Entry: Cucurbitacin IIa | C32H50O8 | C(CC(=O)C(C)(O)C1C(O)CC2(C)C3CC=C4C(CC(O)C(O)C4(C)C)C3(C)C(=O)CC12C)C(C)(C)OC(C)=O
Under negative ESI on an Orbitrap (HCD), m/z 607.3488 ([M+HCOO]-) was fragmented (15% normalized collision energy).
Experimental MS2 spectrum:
abundant:
59.013 [C2H3O2-] 561.342 [C32H49O8-]
less abundant:
501.321 [C30H45O6-]
